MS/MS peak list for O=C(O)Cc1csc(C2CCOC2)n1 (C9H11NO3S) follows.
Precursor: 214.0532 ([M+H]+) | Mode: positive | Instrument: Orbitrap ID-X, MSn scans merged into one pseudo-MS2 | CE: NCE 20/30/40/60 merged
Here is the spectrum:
44.9794 ... 15%
70.9949 ... 56%
124.0216 ... 2% [C6H6NS+]
125.0293 ... 5% [C6H7NS+]
138.0373 ... 3% [C7H8NS+]
168.0479 ... 100% [C8H10NOS+]
214.0537 ... 39% [C9H12NO3S+]
